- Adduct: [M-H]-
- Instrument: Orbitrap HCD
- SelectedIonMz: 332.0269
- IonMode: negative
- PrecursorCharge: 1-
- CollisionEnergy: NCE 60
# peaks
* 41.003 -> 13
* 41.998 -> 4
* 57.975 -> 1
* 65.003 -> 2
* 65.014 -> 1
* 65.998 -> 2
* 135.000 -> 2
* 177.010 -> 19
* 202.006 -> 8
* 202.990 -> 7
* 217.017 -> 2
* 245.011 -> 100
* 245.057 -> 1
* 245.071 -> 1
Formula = C15H12ClN3O2S
Smiles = CCc1nnc(NC(=O)c2ccc(-c3ccccc3Cl)o2)s1
